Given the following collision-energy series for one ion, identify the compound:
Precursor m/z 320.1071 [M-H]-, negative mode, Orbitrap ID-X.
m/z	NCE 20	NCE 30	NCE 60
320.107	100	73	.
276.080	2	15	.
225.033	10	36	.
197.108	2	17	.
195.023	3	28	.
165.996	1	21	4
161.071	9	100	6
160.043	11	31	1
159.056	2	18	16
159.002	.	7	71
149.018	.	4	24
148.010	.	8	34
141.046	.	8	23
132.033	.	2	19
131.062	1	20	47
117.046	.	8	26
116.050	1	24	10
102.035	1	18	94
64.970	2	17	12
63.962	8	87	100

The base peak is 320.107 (C15H18N3O3S-) when the collision energy is low and 63.962 (O2S-) when it is high.
{"fragments": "276.080 C13H14N3O2S-, 225.033 C9H9N2O3S-, 195.023 C8H7N2O2S-, 165.996 C7H4NO2S-, 161.071 C9H9N2O-, 160.043 C6H10NO2S-, 159.056 C9H7N2O-, 159.002 C8H3N2S-", "formula": "C15H19N3O3S", "smiles": "N#Cc1ccc(S(=O)(=O)N2CCCC3CC32)c(NCCO)c1"}
